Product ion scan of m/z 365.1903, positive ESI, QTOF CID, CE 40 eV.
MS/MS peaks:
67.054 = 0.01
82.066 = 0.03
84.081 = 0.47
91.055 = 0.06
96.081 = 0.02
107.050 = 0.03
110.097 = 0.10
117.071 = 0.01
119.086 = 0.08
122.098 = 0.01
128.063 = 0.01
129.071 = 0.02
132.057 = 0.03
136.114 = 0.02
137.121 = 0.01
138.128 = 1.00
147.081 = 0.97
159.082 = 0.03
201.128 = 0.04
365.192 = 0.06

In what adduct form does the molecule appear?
[M+H]+
Neutral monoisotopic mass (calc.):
364.1821
What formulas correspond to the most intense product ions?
147.081 C10H11O+, 138.128 C9H16N+, 119.086 C9H11+, 110.097 C7H12N+, 91.055 C7H7+, 84.081 C5H10N+, 82.066 C5H8N+
Signature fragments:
107.050 = hydroxybenzyl; 91.055 = benzyl/tropylium; 84.081 = tetrahydropyridinium (piperidine type)
Identify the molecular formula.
C19H28N2O3S
Index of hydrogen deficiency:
7
Identify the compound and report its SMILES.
O=S(=O)(CCc1ccc2c(c1)CCO2)NC1CCN(CC2CC2)CC1
